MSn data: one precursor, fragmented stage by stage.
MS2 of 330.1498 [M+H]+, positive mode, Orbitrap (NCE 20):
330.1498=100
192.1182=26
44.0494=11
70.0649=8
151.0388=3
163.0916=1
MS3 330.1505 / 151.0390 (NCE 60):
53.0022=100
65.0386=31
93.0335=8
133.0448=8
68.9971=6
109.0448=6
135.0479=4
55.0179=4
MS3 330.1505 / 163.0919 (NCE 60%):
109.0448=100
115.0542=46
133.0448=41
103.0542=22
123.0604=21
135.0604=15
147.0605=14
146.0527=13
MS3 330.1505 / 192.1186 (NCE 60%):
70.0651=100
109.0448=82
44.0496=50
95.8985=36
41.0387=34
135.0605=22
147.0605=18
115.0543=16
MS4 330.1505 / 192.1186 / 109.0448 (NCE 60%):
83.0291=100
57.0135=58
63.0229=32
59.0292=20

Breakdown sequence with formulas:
C19H21FNO3+, minus C11H14FN gives C8H7O3+
C19H21FNO3+, minus C8H9NO3 gives C11H12F+
C19H21FNO3+, minus C7H6O3 gives C12H15FN+, minus C5H9N gives C7H6F+
formula: C19H20FNO3
class: Organoheterocyclic compounds > Piperidines > Phenylpiperidines
smiles: Fc1ccc(C2CCNCC2COc2ccc3c(c2)OCO3)cc1
name: paroxetine
